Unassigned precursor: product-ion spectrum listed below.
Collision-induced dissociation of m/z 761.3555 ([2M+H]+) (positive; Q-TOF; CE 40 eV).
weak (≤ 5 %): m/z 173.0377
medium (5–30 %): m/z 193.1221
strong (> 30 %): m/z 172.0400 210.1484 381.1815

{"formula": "C22H24N2O4", "name": "N-[2-(3,4-diethoxyphenyl)ethyl]-1-oxo-1,2-dihydroisoquinoline-4-carboxamide", "smiles": "CCOc1ccc(CCNC(=O)c2c[nH]c(=O)c3ccccc23)cc1OCC"}
